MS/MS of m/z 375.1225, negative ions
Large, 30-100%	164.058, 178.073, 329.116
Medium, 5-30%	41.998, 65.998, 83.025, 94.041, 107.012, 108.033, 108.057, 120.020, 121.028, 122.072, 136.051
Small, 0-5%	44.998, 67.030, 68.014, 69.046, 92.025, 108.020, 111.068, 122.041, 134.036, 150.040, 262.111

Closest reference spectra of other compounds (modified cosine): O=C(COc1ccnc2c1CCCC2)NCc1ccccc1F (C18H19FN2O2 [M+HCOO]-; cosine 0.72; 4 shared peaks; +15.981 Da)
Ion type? [M+HCOO]-
Give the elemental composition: C15H15FN6O2
Exercise: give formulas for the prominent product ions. 329.116 C15H14FN6O2-, 178.073 C7H8N5O-, 164.058 C6H6N5O-, 41.998 CNO-
Candidate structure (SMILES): CCn1nnc2c(=O)n(CC(=O)NCc3ccc(F)cc3)cnc21
Instrument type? Orbitrap ID-X, MSn scans merged into one pseudo-MS2
Collision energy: NCE 15/20/40/60 merged
